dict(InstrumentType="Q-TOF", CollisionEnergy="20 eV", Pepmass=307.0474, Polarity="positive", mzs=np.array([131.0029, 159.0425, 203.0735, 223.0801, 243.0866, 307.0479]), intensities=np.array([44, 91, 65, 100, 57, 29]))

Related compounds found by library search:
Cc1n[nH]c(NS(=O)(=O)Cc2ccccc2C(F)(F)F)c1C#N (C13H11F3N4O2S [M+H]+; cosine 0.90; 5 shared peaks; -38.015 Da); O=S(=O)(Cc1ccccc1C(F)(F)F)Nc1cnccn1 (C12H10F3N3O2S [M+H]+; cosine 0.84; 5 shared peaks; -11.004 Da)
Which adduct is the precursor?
[M+H]+
So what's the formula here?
C10H9F3N4O2S
Which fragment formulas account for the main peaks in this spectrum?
159.0425 C8H6F3+; 131.0029 C2H3N4OS+
Any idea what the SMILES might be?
O=S(=O)(Cc1ccccc1C(F)(F)F)Nc1nnc[nH]1
